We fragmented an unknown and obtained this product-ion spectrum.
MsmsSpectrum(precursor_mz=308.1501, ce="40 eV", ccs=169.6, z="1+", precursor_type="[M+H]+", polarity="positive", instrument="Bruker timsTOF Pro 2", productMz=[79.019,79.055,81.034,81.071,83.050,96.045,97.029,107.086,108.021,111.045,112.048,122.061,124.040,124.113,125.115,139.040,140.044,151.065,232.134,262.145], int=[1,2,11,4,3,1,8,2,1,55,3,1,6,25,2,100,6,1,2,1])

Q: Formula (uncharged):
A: C16H21NO5
Q: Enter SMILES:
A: COCc1ccc(C(=O)N2C(C(=O)O)CC3CCCCC32)o1
